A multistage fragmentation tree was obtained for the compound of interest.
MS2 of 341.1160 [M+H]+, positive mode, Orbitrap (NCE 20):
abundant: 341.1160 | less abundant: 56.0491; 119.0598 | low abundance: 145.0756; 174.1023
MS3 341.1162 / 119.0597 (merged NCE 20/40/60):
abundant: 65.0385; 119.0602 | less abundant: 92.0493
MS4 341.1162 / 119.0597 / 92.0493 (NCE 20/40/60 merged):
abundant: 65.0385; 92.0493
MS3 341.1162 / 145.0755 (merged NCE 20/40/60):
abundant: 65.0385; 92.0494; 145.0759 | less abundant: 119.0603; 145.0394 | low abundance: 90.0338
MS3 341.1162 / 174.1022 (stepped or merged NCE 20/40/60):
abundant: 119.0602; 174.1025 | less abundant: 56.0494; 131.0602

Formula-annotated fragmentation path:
C18H18ClN4O+, minus C11H11ClN2O gives C7H7N2+, minus CHN gives C6H6N+
C18H18ClN4O+, minus C9H9ClN2O gives C9H9N2+
C18H18ClN4O+, minus C8H6ClNO gives C10H12N3+
Q: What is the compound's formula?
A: C18H17ClN4O
Q: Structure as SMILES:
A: O=C(NCc1ccc(Cl)cc1)N1CC(n2cnc3ccccc32)C1
